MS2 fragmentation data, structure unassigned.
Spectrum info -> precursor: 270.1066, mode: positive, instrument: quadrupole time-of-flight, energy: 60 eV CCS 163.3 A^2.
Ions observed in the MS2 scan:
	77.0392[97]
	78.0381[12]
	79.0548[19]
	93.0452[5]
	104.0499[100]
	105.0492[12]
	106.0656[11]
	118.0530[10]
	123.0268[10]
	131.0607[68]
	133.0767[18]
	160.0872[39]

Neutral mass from [M+H]+: 270.1066 - 1.0073 = 269.0993 Da.
Elemental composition C15H15N3S (+2.4 ppm, RDBE 10), picked from 18 formulas within 10 ppm.
Product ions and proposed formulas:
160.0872 C9H10N3+, loss of C6H6S
133.0767 C8H9N2+, loss of C7H7NS
131.0607 C8H7N2+, loss of C7H9NS
123.0268 C7H7S+, loss of C8H9N3
118.0530 C7H6N2+, loss of C8H10NS
106.0656 C7H8N+, loss of C8H8N2S
104.0499 C7H6N+, loss of C8H10N2S
Likely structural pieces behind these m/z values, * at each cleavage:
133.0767 *c1nc(C)cc(C)c1C#N
131.0607 *c1nc(C)cc(C)c1C#N
123.0268 *CCc1sccc1C*
106.0656 *c1nc(C)cc(C)c1*
Candidate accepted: Cc1cc(C)c(C#N)c(N2CCc3sccc3C2)n1, C15H15N3S.
